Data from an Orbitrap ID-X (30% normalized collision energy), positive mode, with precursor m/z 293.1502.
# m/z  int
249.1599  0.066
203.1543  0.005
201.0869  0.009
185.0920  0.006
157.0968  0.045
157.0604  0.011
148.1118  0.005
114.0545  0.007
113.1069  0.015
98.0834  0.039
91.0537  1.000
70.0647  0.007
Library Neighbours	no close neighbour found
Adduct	[M+H]+
Formula	C15H20N2O4
Fragments	249.1599 C14H21N2O2+, 157.0968 C7H13N2O2+, 91.0537 C7H7+
Smiles	O=C(O)CN1CCCN(C(=O)OCc2ccccc2)CC1
